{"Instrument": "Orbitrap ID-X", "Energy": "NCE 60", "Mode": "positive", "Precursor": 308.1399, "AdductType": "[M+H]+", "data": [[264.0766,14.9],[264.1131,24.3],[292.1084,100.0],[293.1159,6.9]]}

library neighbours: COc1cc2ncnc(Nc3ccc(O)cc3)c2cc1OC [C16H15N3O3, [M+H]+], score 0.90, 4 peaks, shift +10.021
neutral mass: 307.1321
formula: C18H17N3O2
fragments: 293.1159 C17H15N3O2+, 292.1084 C17H14N3O2+, 264.1131 C16H14N3O+, 264.0766 C15H10N3O2+
name: 4-(3,4-dimethoxyphenyl)-1,2-dihydroimidazo[1,2-a]quinoxaline
smiles: COc1ccc(C2=Nc3ccccc3N3CCN=C23)cc1OC
